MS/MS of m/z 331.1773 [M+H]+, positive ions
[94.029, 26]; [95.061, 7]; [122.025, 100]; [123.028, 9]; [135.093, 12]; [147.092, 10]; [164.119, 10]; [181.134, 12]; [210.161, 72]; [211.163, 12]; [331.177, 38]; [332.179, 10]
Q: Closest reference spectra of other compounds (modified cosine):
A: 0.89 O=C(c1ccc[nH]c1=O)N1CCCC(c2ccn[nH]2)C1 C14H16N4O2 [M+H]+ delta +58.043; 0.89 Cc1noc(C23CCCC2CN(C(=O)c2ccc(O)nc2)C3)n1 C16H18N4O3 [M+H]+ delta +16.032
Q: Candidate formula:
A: C17H22N4O3
Q: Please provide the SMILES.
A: CCOCC1CN(C(=O)c2ccc(O)nc2)CC1c1cnn(C)c1
Q: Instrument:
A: Bruker timsTOF Pro 2
Q: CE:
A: 20/40/60 eV combined
Q: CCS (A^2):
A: 182.5
